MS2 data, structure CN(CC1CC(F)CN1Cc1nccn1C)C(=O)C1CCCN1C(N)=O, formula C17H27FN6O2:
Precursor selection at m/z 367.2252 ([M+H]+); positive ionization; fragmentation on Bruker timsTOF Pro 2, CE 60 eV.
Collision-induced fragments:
   peak_mz     height
=====================
   70.0655         16
   82.0651          4
   83.0601          3
   94.0652          6
   95.0608        100
  102.0720         13
  113.0714          4
  114.0720          4
  116.0878          3
  130.0661          2
  145.1144          3
